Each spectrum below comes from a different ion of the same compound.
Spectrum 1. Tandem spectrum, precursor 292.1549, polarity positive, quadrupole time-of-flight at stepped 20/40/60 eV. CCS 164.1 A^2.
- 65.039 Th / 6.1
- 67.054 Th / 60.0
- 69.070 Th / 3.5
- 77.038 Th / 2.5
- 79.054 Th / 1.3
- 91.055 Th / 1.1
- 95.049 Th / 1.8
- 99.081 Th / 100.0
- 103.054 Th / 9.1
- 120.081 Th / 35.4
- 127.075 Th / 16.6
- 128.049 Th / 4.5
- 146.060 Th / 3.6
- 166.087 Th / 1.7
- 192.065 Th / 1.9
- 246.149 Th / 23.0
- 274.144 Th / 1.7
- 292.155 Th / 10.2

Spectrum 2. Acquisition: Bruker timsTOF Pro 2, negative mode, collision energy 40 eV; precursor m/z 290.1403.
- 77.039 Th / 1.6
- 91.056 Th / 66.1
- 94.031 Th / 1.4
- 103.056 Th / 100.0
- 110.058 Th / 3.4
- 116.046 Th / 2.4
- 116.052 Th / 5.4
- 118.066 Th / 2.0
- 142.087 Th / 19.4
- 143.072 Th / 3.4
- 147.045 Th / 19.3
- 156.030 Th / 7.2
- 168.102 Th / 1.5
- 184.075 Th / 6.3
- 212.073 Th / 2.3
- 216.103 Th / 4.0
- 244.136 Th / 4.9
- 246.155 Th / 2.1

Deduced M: 291.1476 from 292.1549 as [M+H]+; 291.1476 from 290.1403 as [M-H]-.
Q: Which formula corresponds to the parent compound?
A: C16H21NO4
Q: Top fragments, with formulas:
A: from the [M-H]- precursor, 156.030 C6H6NO4-, 147.045 C9H7O2-, 142.087 C7H12NO2-, 103.056 C8H7-, 91.056 C7H7-
Q: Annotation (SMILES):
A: COCC1(C(=O)NC(Cc2ccccc2)C(=O)O)CCC1
